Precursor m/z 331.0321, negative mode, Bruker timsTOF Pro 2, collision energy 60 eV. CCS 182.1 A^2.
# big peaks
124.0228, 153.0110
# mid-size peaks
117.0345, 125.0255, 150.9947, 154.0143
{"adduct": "[M-H]-", "formula": "C16H13ClN2O2S", "smiles": "Cc1sc(NC(=O)C2Cc3cc(Cl)ccc3O2)c(C#N)c1C"}
